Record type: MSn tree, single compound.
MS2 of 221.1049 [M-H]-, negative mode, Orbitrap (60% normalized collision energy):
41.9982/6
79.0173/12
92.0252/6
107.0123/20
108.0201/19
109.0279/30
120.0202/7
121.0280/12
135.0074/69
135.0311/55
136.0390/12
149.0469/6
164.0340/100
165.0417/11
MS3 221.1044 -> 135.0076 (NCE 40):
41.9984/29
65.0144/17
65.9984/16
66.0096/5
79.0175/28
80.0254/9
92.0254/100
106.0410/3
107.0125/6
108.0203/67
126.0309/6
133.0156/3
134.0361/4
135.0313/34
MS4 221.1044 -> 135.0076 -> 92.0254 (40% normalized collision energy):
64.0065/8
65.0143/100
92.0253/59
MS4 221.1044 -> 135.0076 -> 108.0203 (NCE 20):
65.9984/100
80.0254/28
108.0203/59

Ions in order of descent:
C10H13N4O2- -(C5H12N)-> C5HN3O2-
Determine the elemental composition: C10H14N4O2
Best-matching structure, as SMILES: CC(C)Cn1c(=O)n(C)c(=O)c2[nH]cnc21
What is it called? 3-Isobutyl-1-methylxanthine
